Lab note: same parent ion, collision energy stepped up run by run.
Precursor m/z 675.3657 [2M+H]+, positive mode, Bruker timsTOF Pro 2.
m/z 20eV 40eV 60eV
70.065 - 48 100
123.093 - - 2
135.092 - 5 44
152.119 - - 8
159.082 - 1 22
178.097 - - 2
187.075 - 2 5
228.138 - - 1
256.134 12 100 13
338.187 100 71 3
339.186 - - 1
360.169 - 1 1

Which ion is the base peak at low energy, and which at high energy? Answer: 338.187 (C20H24N3O2+) and 70.065 (C4H8N+), respectively.
Formula	C20H23N3O2
Smiles	Cc1ccc2c(CC(=O)N3CCCC3c3cnn(C)c3)coc2c1C
